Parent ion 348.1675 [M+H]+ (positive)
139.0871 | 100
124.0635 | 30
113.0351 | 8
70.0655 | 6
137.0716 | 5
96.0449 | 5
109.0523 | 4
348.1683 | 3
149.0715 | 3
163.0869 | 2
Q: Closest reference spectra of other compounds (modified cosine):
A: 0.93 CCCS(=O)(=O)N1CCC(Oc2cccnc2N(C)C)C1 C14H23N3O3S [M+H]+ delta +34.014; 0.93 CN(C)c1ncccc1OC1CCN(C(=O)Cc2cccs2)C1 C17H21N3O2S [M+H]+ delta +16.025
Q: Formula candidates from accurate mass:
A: C16H21N5O4 (+2.5 ppm), C11H21F4N5O3 (+6.3 ppm), C16H24ClF2N3O (+7.6 ppm); 47 CHNOPSFCl formulas within 10 ppm
Q: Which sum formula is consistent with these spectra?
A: C16H21N5O4
Q: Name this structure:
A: 1-[2-(3-{[2-(dimethylamino)pyridin-3-yl]oxy}pyrrolidin-1-yl)-2-oxoethyl]imidazolidine-2,4-dione
Q: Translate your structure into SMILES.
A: CN(C)c1ncccc1OC1CCN(C(=O)CN2CC(=O)NC2=O)C1
Q: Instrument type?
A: Bruker timsTOF Pro 2
Q: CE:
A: 40 eV
Q: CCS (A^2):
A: 174.3
